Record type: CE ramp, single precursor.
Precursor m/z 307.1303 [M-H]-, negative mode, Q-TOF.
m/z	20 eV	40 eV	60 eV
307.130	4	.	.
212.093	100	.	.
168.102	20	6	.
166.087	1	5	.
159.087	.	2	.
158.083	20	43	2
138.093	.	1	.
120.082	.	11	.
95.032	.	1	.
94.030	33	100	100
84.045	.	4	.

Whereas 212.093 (C10H14NO4-) is the most intense fragment under gentle conditions, 94.030 (C5H4NO-) prevails under harsh ones.
1. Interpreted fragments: 212.093 C10H14NO4-, 168.102 C9H14NO2-, 158.083 C7H12NO3-, 120.082 C8H10N-, 94.030 C5H4NO-
2. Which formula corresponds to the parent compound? C15H20N2O5
3. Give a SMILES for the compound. O=C(O)CN(C(=O)CCn1ccccc1=O)C1CCOCC1
